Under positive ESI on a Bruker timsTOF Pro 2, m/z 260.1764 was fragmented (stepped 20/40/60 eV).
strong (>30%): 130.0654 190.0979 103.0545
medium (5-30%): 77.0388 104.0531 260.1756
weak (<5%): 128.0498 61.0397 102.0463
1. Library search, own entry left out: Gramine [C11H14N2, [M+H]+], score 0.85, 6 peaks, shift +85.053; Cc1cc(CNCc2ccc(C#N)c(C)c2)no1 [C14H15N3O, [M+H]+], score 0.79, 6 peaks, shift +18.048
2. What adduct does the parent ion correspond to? [M+H]+
3. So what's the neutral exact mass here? 259.1685
4. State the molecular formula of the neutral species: C15H21N3O
5. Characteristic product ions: 77.0388 = phenyl
6. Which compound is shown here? 1-[1-(3-cyanophenyl)ethyl]-3-(2-methylbutan-2-yl)urea
7. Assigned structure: CCC(C)(C)NC(=O)NC(C)c1cccc(C#N)c1
